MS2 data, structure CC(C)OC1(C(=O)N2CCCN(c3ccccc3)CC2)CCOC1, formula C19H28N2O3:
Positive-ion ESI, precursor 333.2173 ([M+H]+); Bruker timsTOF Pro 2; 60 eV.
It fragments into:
+++ over 30% at m/z 106.065 120.081 87.044 175.087 134.097.
++ 5 to 30% at m/z 97.028 69.034 118.065.
CCS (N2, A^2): 175.8
